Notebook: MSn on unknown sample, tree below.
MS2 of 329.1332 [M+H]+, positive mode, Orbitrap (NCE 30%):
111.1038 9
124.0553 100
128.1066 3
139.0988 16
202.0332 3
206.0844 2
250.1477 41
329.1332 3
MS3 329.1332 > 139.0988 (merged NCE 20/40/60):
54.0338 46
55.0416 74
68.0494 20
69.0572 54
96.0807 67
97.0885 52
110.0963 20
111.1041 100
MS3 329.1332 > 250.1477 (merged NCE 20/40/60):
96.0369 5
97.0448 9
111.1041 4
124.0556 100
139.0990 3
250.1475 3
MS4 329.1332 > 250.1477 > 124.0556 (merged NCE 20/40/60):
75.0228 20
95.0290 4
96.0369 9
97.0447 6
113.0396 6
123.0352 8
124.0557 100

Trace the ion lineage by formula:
C15H22FN2O3S+ -(C7H9FNO2S)-> C8H13NO+
C15H22FN2O3S+ -(CH3O2S)-> C14H19FN2O+ -(C7H12NO)-> C7H7FN+
Question: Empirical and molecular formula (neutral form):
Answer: C15H21FN2O3S
Question: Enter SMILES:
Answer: CC1CCN(C(=O)CN(c2cccc(F)c2)S(C)(=O)=O)CC1
